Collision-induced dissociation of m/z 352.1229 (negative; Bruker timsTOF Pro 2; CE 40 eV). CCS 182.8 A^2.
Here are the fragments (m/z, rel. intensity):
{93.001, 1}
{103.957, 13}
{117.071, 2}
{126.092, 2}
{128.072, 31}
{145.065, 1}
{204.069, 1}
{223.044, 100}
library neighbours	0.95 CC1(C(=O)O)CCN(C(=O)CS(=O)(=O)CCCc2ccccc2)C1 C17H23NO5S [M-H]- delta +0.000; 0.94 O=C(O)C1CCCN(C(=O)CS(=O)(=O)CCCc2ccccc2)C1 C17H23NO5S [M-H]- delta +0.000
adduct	[M-H]-
formula	C17H23NO5S
fragments	223.044 C11H11O3S-, 128.072 C6H10NO2-, 103.957 C2O3S-
name	1-[2-(3-phenylpropanesulfonyl)acetyl]piperidine-2-carboxylic acid
smiles	c1ccc(CCCS(=O)(=O)CC(=O)N2CCCCC2C(=O)O)cc1
